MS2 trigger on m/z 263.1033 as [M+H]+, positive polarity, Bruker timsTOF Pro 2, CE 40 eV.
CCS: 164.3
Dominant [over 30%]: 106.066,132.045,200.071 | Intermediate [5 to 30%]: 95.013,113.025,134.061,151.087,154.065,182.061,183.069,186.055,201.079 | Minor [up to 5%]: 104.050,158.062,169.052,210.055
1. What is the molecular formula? C13H14N2O4
2. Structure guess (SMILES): NC(=O)Cc1ccc(NC(=O)C2(C(=O)O)CC2)cc1
